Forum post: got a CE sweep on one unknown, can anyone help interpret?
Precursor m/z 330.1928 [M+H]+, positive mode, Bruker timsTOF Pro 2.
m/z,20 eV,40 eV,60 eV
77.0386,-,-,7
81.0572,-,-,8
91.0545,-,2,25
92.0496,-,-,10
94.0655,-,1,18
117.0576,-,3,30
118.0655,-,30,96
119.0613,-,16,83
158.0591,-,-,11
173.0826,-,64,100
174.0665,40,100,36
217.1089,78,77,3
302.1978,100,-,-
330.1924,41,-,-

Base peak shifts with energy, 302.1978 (C16H24N5O+) first, then 173.0826 (C9H9N4+) at the top of the ramp.
Write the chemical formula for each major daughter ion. 302.1978 C16H24N5O+; 217.1089 C11H13N4O+; 174.0665 C9H8N3O+; 173.0826 C9H9N4+; 119.0613 C7H7N2+; 118.0655 C8H8N+; 117.0576 C8H7N+; 94.0655 C6H8N+. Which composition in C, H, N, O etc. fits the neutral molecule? C17H23N5O2. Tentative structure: c1cc(-c2cc(C(=O)N3CCNC(=O)C3CC(C)C)n[nH]2)cn1C. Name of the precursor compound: 4-[5-(1-methyl-1H-pyrrol-3-yl)-1H-pyrazole-3-carbonyl]-3-(2-methylpropyl)piperazin-2-one.
